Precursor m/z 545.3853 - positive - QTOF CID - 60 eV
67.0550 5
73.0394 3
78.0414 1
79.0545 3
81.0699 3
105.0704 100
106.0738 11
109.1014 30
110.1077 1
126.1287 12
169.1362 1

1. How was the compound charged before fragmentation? [2M+H]+
2. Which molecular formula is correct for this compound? C17H24N2O
3. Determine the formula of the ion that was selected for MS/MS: C34H49N4O2+
4. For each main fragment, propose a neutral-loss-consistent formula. 126.1287 C8H16N+, 109.1014 C8H13+, 105.0704 C8H9+, 73.0394 C2H5N2O+, 67.0550 C5H7+
5. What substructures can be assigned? urea; benzene ring
6. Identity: 3-[2-(cyclohex-1-en-1-yl)ethyl]-1-(1-phenylethyl)urea
7. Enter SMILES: CC(NC(=O)NCCC1=CCCCC1)c1ccccc1
